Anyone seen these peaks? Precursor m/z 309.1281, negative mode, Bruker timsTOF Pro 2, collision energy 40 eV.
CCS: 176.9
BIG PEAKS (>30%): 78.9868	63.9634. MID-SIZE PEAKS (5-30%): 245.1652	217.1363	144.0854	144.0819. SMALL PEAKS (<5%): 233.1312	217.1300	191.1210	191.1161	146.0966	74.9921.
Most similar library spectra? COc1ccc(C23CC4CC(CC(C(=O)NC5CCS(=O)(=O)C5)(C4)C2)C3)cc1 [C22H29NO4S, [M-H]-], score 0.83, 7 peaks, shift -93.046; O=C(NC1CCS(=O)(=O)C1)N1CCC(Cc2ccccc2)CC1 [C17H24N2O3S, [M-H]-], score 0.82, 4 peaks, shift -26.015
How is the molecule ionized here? [M-H]-
Formula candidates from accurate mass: C15H22N2O3S (+0.8 ppm), C8H22N8OS2 (-1.4 ppm), C15H25ClF2S (+6.5 ppm); 37 CHNOPSFCl formulas within 10 ppm
What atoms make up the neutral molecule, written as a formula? C15H22N2O3S
What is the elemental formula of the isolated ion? C15H21N2O3S-
What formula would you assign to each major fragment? 144.0819 C10H10N-; 78.9868 CH3O2S-; 63.9634 O2S-
Which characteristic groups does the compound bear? amide; sulfone; aniline nitrogen; benzene ring
2D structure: CCc1cccc(C)c1NCC(=O)NC1CCS(=O)(=O)C1
